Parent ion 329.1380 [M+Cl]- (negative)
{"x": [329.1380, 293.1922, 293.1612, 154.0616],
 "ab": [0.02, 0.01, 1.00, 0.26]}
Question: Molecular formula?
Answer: C14H22N4O3
Question: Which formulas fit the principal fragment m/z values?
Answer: 293.1612 C14H21N4O3-; 154.0616 C6H8N3O2-
Question: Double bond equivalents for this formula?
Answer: 6
Question: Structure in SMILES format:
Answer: COC(=O)c1cc(NC(=O)NCC2(C(C)C)CC2)n(C)n1
Question: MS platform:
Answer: Orbitrap ID-X
Question: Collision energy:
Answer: NCE 20%
